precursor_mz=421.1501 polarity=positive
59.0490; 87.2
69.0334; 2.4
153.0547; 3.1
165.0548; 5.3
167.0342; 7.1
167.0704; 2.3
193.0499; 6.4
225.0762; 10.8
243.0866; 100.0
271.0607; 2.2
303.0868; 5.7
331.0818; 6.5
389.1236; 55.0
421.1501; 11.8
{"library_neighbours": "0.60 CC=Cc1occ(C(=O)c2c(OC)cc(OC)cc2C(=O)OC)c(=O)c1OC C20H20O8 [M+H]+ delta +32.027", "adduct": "[M+H]+", "candidate_formulas": "C23H27ClFO2P (+1.7 ppm), C21H24O9 (+1.9 ppm), C14H22ClFN8O4 (-2.0 ppm); 96 CHNOPSFCl formulas within 5 ppm", "formula": "C21H24O9", "neutral_losses": "CH4O (methanol) to 389.1236", "groups": "ester, ketone, methoxy, benzene ring", "smiles": "COc1c(CC(C)OC)occ(C(=O)c2c(OC)cc(OC)cc2C(=O)OC)c1=O", "instrument": "Orbitrap ID-X", "collision_energy": "NCE 20/30/60 merged"}
